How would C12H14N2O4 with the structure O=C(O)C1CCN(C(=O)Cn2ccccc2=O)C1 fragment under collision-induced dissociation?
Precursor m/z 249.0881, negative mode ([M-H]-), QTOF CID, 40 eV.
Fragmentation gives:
tall (above 30% of base peak): [108.0472 [C6H6NO-]; 114.0556 [C5H8NO2-]]
medium (5-30%): [94.0303 [C5H4NO-]]
CCS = 158.0
